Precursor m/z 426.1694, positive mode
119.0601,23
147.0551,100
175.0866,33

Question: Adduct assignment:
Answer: [M+H]+
Question: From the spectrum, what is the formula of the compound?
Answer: C22H24ClN5O2
Question: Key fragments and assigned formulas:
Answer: 175.0866 C10H11N2O+; 147.0551 C8H7N2O+; 119.0601 C7H7N2+
Question: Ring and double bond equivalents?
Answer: 13
Question: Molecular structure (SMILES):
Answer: C1CC(n2c(=O)[nH]c3cc(Cl)ccc32)CCN1CCCn1c(=O)[nH]c2ccccc21
Question: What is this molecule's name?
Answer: domperidone
Question: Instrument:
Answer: Orbitrap ID-X
Question: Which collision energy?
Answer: 60% (normalized)
